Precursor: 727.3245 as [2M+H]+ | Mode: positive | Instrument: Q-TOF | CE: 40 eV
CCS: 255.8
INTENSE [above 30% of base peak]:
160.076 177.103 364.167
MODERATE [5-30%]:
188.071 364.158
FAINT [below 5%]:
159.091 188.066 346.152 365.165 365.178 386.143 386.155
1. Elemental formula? C21H21N3O3
2. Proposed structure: COc1ccc2[nH]cc(CC(=O)Nc3ccccc3N3CCCC3=O)c2c1
